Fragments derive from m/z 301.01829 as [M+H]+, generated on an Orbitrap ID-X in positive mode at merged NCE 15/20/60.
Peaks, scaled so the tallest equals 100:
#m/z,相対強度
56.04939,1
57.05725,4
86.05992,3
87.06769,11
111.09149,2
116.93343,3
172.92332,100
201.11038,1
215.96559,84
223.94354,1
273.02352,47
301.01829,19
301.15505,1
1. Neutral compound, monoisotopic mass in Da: 300.0110
2. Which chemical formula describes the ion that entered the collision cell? C11H14BrN2O3+
3. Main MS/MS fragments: 273.02352 C10H14BrN2O2+; 215.96559 C7H7BrNO2+; 172.92332 C5H2BrO2+; 87.06769 C4H9NO+; 57.05725 C3H7N+
4. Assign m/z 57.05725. C3H7N+
5. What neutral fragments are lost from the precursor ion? CO (carbon monoxide) to 273.02352
6. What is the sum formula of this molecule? C11H13BrN2O3
7. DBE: 6
8. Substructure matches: amide, lactam, piperazine, furan, aryl bromide
9. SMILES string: CCC1C(=O)NCCN1C(=O)c1ccc(Br)o1
